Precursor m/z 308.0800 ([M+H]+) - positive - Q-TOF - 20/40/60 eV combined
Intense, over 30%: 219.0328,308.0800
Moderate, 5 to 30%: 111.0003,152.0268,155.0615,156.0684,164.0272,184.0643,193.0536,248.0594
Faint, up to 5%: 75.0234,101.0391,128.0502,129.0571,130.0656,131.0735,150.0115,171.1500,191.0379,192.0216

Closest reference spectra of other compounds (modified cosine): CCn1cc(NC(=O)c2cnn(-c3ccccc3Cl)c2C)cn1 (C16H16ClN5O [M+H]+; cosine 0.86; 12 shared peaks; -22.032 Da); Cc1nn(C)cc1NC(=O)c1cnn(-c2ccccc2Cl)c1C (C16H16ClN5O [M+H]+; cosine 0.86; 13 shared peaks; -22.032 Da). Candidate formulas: C9H11F2N5O5 (-0.3 ppm), C14H14ClN3O3 (+1.2 ppm), C10H15F2N5S2 (-3.2 ppm), C9H20ClF2N3S2 (-9.1 ppm); 61 CHNOPSFCl formulas within 10 ppm. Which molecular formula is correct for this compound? C14H14ClN3O3. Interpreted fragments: 248.0594 C12H11ClN3O+, 219.0328 C11H8ClN2O+, 193.0536 C10H10ClN2+, 156.0684 C10H8N2+, 111.0003 C6H4Cl+. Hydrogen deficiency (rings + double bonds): 9. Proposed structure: COC(=O)CNC(=O)c1cnn(-c2ccccc2Cl)c1C.
